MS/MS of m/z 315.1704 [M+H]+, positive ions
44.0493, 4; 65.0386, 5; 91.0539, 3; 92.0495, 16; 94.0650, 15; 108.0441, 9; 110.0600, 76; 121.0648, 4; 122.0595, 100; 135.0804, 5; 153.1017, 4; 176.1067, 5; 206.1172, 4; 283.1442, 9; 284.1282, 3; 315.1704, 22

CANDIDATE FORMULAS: C18H22N2O3 (+0.3 ppm), C8H20F2N8O3 (+1.5 ppm), C11H28ClN4O2P (-2.3 ppm); 17 CHNOPSFCl formulas within 5 ppm
FORMULA: C18H22N2O3
SMILES: COc1cccc(CCC(=O)N(C)Cc2cccnc2OC)c1
NAME: 3-(3-METHOXYPHENYL)-N-[(2-METHOXYPYRIDIN-3-YL)METHYL]-N-METHYLPROPANAMIDE
INSTRUMENT: Orbitrap ID-X
COLLISION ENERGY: stepped or merged NCE 20/30/60
